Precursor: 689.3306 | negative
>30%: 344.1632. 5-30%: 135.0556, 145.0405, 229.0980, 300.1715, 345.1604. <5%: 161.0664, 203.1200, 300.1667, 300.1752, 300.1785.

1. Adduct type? [2M-H]-
2. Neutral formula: C18H23N3O4
3. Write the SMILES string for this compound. N1(C(=O)c2cc(C(=O)O)cnc2C)CCC(C(=O)N2CCCC2)CC1
4. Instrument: Bruker timsTOF Pro 2
5. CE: 20/40/60 eV combined
6. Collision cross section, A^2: 265.1
